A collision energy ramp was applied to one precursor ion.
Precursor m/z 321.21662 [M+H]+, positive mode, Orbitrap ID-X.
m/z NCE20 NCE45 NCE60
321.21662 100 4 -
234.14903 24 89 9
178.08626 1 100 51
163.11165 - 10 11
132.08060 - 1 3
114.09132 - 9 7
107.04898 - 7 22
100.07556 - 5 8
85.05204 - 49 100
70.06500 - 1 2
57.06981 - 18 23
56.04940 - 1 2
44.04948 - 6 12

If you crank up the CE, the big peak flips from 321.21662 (C18H29N2O3+) to 85.05204 (C4H7NO+).
fragments	234.14903 C14H20NO2+; 178.08626 C10H12NO2+; 163.11165 C11H15O+; 107.04898 C7H7O+; 85.05204 C4H7NO+; 57.06981 C4H9+; 44.04948 C2H6N+
formula	C18H28N2O3
smiles	CC(C)(C)c1ccc(OCC(=O)NCCN2CCOCC2)cc1
